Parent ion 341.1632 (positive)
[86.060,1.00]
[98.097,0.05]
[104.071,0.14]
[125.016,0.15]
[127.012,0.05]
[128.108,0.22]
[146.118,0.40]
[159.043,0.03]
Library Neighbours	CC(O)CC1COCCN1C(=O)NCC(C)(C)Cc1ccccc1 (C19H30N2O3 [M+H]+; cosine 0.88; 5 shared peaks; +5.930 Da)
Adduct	[M+H]+
Candidate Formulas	C9H25N8O2PS (+0.1 ppm), C17H25ClN2O3 (+1.6 ppm), C13H18F2N8O (-3.6 ppm), C15H29FO3S2 (+5.0 ppm), C18H20N4O3 (+7.0 ppm); 47 CHNOPSFCl formulas within 10 ppm
Formula	C17H25ClN2O3
Fragments	146.118 C7H16NO2+, 128.108 C7H14NO+, 86.060 C4H8NO+
Diagnostic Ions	125.016 = chlorobenzyl
Smiles	CCC(NC(=O)N1CCOCC1CC(C)O)c1cccc(Cl)c1
Instrument	Bruker timsTOF Pro 2
Collision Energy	40 eV
Ccs	180.0
